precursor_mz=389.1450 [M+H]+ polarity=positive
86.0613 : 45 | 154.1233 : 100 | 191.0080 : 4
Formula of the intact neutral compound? C18H23ClF2N2O3
Compute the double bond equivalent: 7
Inferred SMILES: O=C(NCc1cc(Cl)ccc1OC(F)F)C1COCCN1C1CCCC1
MS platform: Bruker timsTOF Pro 2
Energy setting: 40 eV
Collision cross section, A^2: 186.4
